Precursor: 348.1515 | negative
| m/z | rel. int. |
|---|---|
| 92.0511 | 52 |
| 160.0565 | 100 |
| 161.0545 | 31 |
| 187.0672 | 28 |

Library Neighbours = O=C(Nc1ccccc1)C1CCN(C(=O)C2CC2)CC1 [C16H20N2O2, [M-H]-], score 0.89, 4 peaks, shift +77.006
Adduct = [M-H]-
Formula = C21H20FN3O
Precursor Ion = C21H19FN3O-
Smiles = c1(F)ccc2ccc(N3CCCC(C(=O)Nc4ccccc4)C3)nc2c1
Instrument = Bruker timsTOF Pro 2
Collision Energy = 60 eV
Ccs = 189.2
